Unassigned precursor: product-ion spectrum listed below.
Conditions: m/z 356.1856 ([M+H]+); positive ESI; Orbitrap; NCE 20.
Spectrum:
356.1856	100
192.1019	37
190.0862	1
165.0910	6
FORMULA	C21H25NO4
NAME	Rotundine
SMILES	c1(OC)cc2c(cc1OC)C1Cc3ccc(OC)c(OC)c3CN1CC2
